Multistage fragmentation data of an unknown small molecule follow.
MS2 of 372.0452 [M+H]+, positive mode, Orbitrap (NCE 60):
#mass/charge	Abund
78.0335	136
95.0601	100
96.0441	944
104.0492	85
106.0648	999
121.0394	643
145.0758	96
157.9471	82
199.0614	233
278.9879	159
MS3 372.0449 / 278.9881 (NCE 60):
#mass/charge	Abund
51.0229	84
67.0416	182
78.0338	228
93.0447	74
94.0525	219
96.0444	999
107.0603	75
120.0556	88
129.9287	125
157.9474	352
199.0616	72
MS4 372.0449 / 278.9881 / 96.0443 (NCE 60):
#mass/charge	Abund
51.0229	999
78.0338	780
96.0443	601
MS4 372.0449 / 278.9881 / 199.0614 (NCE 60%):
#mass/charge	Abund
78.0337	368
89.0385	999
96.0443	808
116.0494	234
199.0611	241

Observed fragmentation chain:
C16H15BrN5O+, minus C6H7N gives C10H8BrN4O+, minus BrH gives C10H7N4O+
Formula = C16H14BrN5O
Smiles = O=c1c(Br)c(NCCc2ccccn2)cnn1-c1ccccn1
